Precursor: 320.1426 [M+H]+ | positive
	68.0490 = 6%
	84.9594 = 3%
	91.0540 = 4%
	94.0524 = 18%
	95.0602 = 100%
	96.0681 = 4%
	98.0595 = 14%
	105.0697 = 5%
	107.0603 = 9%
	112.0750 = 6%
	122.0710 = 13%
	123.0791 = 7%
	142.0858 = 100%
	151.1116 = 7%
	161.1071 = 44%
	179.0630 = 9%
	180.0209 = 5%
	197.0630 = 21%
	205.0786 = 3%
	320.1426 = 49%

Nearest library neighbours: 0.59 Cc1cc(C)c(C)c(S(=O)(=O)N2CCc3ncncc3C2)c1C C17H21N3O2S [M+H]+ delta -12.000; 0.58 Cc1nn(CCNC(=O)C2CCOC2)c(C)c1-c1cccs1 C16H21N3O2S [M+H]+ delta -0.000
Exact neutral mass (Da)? 319.1354
Formula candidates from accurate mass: C16H21N3O2S (-0.4 ppm), C14H15F2N7 (-1.2 ppm), C24H17N (-2.4 ppm), C9H24ClFN5O2P (+4.1 ppm); 23 CHNOPSFCl formulas within 5 ppm
Formula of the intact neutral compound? C16H21N3O2S
Which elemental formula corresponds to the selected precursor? C16H22N3O2S+
Enter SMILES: CC(C)(C)c1ccc(S(=O)(=O)N2CCc3nc[nH]c3C2)cc1
Instrument: Orbitrap ID-X
Energy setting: NCE 45
